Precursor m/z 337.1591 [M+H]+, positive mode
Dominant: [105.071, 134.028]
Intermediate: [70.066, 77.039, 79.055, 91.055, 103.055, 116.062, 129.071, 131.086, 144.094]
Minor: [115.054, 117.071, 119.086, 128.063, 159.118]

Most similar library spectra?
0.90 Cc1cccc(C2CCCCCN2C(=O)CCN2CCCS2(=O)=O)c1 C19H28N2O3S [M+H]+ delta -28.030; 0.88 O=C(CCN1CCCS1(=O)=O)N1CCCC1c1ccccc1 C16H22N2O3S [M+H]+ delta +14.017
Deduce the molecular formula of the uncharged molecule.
C17H24N2O3S
Can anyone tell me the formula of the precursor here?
C17H25N2O3S+
Identify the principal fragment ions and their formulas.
144.094 C11H12+; 134.028 C4H8NO2S+; 131.086 C10H11+; 129.071 C10H9+; 105.071 C8H9+; 103.055 C8H7+; 79.055 C6H7+; 77.039 C6H5+
Translate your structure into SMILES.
Cc1ccc(C2CCCCN2C(=O)CN2CCCS2(=O)=O)cc1
Instrument:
Bruker timsTOF Pro 2
CE:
60 eV
CCS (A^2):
179.5
